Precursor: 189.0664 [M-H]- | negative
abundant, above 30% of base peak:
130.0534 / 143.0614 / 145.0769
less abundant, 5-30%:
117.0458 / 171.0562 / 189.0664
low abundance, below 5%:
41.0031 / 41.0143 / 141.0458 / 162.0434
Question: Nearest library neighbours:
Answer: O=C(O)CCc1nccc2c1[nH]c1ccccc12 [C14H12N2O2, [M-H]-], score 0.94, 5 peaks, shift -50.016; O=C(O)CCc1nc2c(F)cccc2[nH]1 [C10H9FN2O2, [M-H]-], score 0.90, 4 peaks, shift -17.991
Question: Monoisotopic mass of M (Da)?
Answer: 190.0742
Question: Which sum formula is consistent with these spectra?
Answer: C10H10N2O2
Question: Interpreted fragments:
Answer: 145.0769 C9H9N2-; 143.0614 C9H7N2-; 130.0534 C8H6N2-
Question: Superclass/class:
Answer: Organoheterocyclic compounds > Benzimidazoles
Question: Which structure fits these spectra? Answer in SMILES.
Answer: c1ccc2[nH]c(CCC(=O)O)nc2c1
Question: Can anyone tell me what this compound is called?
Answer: Procodazole
Question: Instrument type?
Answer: Orbitrap ID-X, MSn scans merged into one pseudo-MS2
Question: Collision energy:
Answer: stepped or merged NCE 20/30/40/60
